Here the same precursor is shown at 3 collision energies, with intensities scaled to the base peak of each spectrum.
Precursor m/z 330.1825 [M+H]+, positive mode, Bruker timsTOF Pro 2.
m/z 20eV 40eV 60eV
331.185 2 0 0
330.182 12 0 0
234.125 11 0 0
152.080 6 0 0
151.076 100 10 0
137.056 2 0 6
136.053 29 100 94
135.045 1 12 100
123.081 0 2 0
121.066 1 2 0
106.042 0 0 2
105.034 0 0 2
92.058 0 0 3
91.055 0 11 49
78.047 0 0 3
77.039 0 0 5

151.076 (C9H11O2+) dominates at low energy and 135.045 (C8H7O2+) at high energy.
formula: C18H23N3O3
smiles: COc1cccc(Cn2nccc2NC(=O)C2CCCC2)c1OC
